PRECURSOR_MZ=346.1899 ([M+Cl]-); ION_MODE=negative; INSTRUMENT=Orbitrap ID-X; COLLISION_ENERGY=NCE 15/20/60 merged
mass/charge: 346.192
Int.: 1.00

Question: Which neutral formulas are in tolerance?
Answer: C14H31F2N3S (-0.6 ppm), C16H29N3O3 (-1.3 ppm), C9H26FN9O2 (+3.7 ppm); 8 CHNOPSFCl formulas within 5 ppm
Question: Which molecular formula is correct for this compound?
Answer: C16H29N3O3
